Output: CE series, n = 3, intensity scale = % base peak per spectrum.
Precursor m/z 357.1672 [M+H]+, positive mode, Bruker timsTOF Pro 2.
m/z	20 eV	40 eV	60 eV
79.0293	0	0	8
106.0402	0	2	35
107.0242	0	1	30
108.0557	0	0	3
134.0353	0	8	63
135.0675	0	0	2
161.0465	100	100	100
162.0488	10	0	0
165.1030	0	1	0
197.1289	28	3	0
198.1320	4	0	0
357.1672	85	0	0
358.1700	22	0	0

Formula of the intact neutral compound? C17H20N6O3
Compound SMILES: COCCn1cc(C2OCCC2C(=O)Nc2ccc3nncn3c2)cn1
